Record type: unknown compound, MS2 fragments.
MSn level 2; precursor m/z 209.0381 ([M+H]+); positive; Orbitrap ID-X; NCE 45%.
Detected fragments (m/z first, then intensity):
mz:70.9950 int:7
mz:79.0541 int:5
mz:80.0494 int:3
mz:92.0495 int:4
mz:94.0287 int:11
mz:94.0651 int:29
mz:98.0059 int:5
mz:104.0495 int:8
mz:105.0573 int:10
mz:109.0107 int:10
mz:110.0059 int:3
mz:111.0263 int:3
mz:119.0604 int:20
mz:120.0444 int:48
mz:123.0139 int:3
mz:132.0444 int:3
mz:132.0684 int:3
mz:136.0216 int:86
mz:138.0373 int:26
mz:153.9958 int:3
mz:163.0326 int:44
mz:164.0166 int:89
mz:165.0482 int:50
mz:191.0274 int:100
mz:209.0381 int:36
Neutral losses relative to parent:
H2O (water) to 191.0274; CO2 (carbon dioxide) to 165.0482; CH2O2 (formic acid (or H2O + CO)) to 163.0326
Elemental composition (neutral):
C9H8N2O2S
Compound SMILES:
Cc1ncsc1-c1c[nH]cc1C(=O)O
Record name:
4-(4-methyl-1,3-thiazol-5-yl)-1H-pyrrole-3-carboxylic acid
